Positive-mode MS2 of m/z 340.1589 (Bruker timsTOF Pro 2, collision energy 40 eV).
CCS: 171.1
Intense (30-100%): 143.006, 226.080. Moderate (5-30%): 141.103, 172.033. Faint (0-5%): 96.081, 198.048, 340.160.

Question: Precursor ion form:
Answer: [M+H]+
Question: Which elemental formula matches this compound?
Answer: C17H23ClFN3O
Question: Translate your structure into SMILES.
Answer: NC(=O)C1CCCN1C1CCN(Cc2cc(F)ccc2Cl)CC1
